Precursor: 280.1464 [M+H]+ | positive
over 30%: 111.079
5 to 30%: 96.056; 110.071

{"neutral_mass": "279.1383", "formula": "C14H18FN3O2", "fragments": "110.071 C5H8N3+, 96.056 C4H6N3+", "smiles": "Cc1nnc(COc2ccc(F)cc2OC(C)C)n1C", "instrument": "Bruker timsTOF Pro 2", "collision_energy": "60 eV", "ccs": "163.0"}
